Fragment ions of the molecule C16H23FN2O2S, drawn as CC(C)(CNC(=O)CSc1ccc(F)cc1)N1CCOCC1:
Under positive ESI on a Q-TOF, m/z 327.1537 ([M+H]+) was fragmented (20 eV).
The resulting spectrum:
over 30%	240.0860 / 327.1540
5 to 30%	72.0809 / 88.0758 / 242.0828
Ion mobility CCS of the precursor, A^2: 171.9
